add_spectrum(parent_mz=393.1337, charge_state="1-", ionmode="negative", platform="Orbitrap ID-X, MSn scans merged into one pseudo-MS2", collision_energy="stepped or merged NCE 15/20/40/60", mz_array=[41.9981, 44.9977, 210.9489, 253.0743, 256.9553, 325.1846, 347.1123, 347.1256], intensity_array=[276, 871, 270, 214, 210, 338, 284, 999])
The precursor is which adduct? [M+HCOO]-. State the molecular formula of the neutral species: C17H21ClN4O2. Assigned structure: c1nc(OC2CCCCC2)c(Cl)cc1C(=O)NCc1cn[nH]c1C.
